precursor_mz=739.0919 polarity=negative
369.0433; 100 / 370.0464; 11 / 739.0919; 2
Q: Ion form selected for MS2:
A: [2M-H]-
Q: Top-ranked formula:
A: C14H15ClN4O4S
Q: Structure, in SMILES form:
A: Cc1nnc2n1CC(C(=O)O)N(S(=O)(=O)Cc1ccc(Cl)cc1)C2
Q: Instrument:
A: Bruker timsTOF Pro 2
Q: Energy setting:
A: 20 eV
Q: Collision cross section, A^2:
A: 251.1
